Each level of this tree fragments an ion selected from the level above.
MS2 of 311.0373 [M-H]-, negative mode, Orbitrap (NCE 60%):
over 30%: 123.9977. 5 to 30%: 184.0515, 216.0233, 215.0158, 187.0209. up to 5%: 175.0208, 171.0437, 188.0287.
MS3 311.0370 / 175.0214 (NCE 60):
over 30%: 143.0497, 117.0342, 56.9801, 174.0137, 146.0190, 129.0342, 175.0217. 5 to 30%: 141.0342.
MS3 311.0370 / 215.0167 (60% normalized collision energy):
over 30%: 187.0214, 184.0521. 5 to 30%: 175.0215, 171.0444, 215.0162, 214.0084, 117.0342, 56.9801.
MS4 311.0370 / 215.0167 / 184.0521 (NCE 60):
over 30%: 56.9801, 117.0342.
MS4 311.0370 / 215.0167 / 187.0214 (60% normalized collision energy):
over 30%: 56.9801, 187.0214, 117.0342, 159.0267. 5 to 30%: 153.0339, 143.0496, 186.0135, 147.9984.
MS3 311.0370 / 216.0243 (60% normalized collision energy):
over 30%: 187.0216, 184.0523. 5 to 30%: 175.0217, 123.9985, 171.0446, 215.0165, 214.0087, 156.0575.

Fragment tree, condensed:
C17H11O4S-, minus C7H4O3 gives C10H7OS-
C17H11O4S-, minus C5H4O2 gives C12H7O2S-, minus CO gives C11H7OS-
C17H11O4S-, minus C5H3O2 gives C12H8O2S-
Formula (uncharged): C17H12O4S
What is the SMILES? O=C(Oc1ccc(Sc2ccc(O)cc2)cc1)c1ccco1
